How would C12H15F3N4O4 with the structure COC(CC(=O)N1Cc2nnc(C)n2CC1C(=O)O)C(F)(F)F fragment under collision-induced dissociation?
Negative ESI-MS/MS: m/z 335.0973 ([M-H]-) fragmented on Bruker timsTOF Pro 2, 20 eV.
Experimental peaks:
137.083 85; 144.027 104; 164.033 1000; 176.052 77; 181.074 162;
196.060 265; 239.075 623; 259.082 865
